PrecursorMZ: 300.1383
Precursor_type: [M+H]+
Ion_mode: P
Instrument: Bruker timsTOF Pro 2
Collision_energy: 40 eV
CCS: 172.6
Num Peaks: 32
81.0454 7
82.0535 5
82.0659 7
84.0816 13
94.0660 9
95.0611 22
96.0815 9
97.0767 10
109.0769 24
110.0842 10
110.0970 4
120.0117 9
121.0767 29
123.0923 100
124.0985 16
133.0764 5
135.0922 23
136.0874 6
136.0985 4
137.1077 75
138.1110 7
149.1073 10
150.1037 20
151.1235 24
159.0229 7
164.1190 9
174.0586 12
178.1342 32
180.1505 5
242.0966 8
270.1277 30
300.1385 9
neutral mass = 299.1304
precursor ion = C13H22N3O3S+
fragments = 178.1342 C10H16N3+; 137.1077 C8H13N2+; 123.0923 C7H11N2+
diagnostic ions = 84.0816 = tetrahydropyridinium (piperidine type)
formula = C13H21N3O3S
rdbe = 5
groups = sulfonamide; piperidine; pyrazole
smiles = C1OCC1S(=O)(=O)N1CCC(c2ccnn2CC)CC1
